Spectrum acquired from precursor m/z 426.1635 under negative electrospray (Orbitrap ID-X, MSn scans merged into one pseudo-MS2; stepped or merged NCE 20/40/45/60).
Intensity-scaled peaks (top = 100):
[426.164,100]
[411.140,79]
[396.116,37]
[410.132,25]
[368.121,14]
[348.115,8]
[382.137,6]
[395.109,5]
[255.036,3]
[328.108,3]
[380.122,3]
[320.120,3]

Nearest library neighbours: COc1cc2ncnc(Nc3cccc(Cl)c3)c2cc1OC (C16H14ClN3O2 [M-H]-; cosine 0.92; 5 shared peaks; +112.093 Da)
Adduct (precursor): [M-H]-
Candidate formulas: C23H23F2N3O3 (+0.1 ppm), C16H20F3N9O2 (+3.7 ppm), C13H24F3N9O2S (-4.2 ppm); 74 CHNOPSFCl formulas within 5 ppm
Molecular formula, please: C23H23F2N3O3
State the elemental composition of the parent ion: C23H22F2N3O3-
Assign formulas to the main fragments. 411.140 C22H19F2N3O3-, 410.132 C22H18F2N3O3-, 396.116 C21H16F2N3O3-, 395.109 C21H15F2N3O3-, 382.137 C21H18F2N3O2-, 368.121 C20H16F2N3O2-
Compound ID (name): N-(3,4-DIFLUOROPHENYL)-6,7-DIMETHOXY-2-(PIPERIDINE-1-CARBONYL)QUINOLIN-4-AMINE
Give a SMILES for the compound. COc1cc2nc(C(=O)N3CCCCC3)cc(Nc3ccc(F)c(F)c3)c2cc1OC
